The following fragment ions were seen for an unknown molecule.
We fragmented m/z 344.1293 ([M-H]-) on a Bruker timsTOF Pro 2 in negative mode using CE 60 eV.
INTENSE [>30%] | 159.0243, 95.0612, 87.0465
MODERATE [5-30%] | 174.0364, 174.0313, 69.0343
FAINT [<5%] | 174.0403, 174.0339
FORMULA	C14H23N3O5S
SMILES	O=C(O)C(C)(C)C1(O)CCN(S(=O)(=O)c2c(C)cnn2C)CC1
NAME	2-{1-[(1,4-dimethyl-1H-pyrazol-5-yl)sulfonyl]-4-hydroxypiperidin-4-yl}-2-methylpropanoic acid
